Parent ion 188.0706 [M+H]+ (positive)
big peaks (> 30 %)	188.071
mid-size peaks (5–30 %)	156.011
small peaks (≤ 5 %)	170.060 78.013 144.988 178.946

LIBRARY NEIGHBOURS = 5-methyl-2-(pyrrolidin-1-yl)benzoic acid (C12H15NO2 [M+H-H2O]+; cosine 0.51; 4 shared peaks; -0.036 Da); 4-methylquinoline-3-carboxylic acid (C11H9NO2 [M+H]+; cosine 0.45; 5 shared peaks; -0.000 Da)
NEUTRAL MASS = 187.0633
FORMULA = C11H9NO2
SMILES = n1c(C)c(C(=O)O)cc2ccccc12
INSTRUMENT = Orbitrap ID-X
COLLISION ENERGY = NCE 20
